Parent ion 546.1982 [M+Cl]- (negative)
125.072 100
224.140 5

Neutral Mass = 511.2287
Formula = C23H37N5O4S2
Fragments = 224.140 C11H18N3O2-, 125.072 C6H9N2O-
Smiles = CCNCCS(=O)(=O)NCC1(c2ccccc2)SC(NC(=O)C(C)(C)C)=NN1C(=O)C(C)(C)C
Name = Litronesib
Instrument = Orbitrap ID-X
Collision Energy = NCE 60%
